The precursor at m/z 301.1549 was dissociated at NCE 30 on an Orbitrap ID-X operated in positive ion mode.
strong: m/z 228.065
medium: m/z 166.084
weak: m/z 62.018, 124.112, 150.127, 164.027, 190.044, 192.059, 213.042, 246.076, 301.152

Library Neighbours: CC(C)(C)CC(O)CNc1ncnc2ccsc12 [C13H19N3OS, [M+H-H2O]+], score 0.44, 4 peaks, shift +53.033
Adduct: [M+H]+
Formula: C17H20N2O3
Fragments: 228.065 C13H10NO3+
Neutral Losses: C4H11N (diethylamine) to 228.065
Groups: amide; methoxy; benzene ring; pyridine
Name: N,N-diethyl-2-(2-methoxyphenoxy)nicotinamide
Smiles: CCN(CC)C(=O)c1cccnc1Oc1ccccc1OC
